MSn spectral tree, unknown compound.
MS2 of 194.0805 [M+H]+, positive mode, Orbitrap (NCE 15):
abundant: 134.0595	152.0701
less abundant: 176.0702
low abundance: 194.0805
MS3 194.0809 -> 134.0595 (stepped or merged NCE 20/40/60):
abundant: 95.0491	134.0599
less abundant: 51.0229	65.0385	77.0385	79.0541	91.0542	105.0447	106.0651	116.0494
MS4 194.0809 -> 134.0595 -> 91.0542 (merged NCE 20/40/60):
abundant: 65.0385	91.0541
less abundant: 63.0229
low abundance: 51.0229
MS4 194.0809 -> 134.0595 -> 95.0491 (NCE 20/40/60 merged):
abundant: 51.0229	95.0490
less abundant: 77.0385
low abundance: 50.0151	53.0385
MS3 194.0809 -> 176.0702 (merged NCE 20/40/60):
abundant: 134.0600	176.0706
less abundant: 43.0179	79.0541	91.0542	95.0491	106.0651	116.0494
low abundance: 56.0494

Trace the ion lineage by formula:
C10H12NO3+ -(C2H4O2)-> C8H8NO+ -(CHNO)-> C7H7+
C10H12NO3+ -(C2H4O2)-> C8H8NO+ -(C2HN)-> C6H7O+
C10H12NO3+ -(H2O)-> C10H10NO2+
FORMULA	C10H11NO3
SMILES	CC(=O)N(C)c1ccccc1C(=O)O
